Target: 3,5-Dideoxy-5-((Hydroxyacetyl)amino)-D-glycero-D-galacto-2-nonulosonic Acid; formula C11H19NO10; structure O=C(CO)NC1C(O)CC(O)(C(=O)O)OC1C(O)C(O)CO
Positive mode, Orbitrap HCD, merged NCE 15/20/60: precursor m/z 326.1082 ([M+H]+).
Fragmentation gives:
Mass | rel. int. | ion
--- | --- | ---
290.088 | 1.00 | C11H16NO8+
272.077 | 0.22 | C11H14NO7+
215.056 | 0.28 | C9H11O6+
197.045 | 0.60 | C9H9O5+
188.056 | 0.22 | C7H10NO5+
179.034 | 0.37 | 
167.034 | 0.74 | C8H7O4+
154.050 | 0.20 | C7H8NO3+
121.028 | 0.80 | 
95.049 | 0.26 | 
84.044 | 0.34 | C4H6NO+
81.033 | 0.16 | C5H5O+
76.039 | 0.42 | C2H6NO2+
68.049 | 0.22 | C4H6N+
67.054 | 0.23 | 
55.018 | 0.17 | C3H3O+
